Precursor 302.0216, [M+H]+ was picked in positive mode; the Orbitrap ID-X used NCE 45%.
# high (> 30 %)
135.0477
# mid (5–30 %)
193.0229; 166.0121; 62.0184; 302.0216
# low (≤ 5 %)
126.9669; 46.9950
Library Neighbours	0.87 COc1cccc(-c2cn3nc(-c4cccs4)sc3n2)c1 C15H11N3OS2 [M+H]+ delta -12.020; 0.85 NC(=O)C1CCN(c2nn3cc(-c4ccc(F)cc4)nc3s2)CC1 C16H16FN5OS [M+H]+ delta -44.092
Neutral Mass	301.0144
Candidate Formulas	C14H8FN3S2 (-0.1 ppm), C13H10ClF2NOS (+1.2 ppm), C12H10F2NO2PS (+1.8 ppm), C16H3F4NO (-2.5 ppm), C9H3N9O2S (+4.3 ppm); 29 CHNOPSFCl formulas within 5 ppm
Formula	C14H8FN3S2
Groups	benzene ring, thiophene, imidazole, aryl fluoride
Smiles	c1cc(-c2cn3nc(-c4cccs4)sc3n2)ccc1F
